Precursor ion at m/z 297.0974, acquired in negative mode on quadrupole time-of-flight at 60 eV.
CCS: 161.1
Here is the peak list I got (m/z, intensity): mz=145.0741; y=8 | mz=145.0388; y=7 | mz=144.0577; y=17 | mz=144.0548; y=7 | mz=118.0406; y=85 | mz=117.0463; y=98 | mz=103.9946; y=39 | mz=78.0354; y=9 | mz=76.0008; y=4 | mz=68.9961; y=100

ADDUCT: [M-H]-
FORMULA: C13H13F3N4O
SMILES: C(NC(=O)C1CCCN1c1ncccc1C#N)C(F)(F)F
